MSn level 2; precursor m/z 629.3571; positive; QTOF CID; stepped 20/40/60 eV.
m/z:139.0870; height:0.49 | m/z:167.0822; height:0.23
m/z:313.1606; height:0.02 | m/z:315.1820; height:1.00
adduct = [2M+H]+
formula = C17H22N4O2
fragments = 315.1820 C17H23N4O2+, 167.0822 C8H11N2O2+, 139.0870 C7H11N2O+
smiles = O=C1N(CC(=O)N2CCCC2c2cccnc2)CCN1C1CC1
